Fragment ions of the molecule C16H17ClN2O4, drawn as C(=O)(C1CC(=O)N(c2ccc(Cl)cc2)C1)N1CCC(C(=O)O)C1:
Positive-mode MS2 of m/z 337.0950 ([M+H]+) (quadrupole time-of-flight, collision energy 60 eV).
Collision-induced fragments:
'140.0272': 100 C7H7ClN+
'110.9998': 16 C6H4Cl+
'105.0576': 12 C7H7N+
'112.0081': 9 C6H5Cl+
'104.0499': 9 C7H6N+
'98.0599': 5 C5H8NO+
'70.0657': 4 C4H8N+
'75.0232': 2 C6H3+
CCS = 177.8
